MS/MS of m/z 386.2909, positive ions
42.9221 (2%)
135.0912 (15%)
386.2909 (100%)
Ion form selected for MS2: [M+H]+
Formula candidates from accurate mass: C22H35N5O (-1.4 ppm), C21H39NO5 (+2.1 ppm), C14H37ClFN9 (-2.1 ppm), C19H36FN5O2 (-4.4 ppm); 6 CHNOPSFCl formulas within 5 ppm
Deduce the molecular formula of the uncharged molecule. C22H35N5O
Predicted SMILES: CN1CCN(CC#CCOC2CCN(Cc3c4c(nn3C)CCC4)CC2)CC1
Instrument: Orbitrap ID-X
Which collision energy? NCE 20%
